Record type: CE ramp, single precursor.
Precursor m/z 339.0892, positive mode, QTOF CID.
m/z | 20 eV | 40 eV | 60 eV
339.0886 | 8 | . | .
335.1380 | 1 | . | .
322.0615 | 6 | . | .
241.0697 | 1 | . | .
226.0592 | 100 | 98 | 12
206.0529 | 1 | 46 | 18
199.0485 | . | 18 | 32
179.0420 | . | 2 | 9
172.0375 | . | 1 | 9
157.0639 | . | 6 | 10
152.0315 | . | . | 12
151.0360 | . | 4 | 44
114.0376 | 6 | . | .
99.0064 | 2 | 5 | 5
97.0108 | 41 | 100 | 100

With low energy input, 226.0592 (C10H7F3N3+) is the prominent product ion; with high energy input, 97.0108 (C5H5S+) is.
How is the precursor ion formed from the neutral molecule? [M+H]+
What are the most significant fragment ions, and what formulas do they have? 226.0592 C10H7F3N3+, 206.0529 C10H6F2N3+, 157.0639 C9H7N3+, 152.0315 C8H4F2N+, 97.0108 C5H5S+
Based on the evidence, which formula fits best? C15H13F3N4S
Tentative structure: FC(F)(F)c1cccc(C(NCc2ccsc2)c2nnc[nH]2)c1
